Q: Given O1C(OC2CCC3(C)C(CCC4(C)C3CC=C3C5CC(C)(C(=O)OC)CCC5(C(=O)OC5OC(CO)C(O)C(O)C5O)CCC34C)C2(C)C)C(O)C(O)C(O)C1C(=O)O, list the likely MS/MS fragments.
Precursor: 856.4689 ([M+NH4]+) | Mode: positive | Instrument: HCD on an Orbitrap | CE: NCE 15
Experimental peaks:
180.087 (28), 191.180 (62), 247.169 (6), 291.159 (6), 437.343 (18), 483.347 (100)
